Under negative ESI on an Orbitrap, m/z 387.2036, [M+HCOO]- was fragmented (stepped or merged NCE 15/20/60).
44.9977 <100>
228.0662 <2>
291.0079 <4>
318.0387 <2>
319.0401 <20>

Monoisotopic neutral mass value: 342.2056. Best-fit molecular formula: C19H26N4O2. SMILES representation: CCCCOc1ccc(NC(=O)NCc2cc(C3CC3)n(C)n2)cc1.
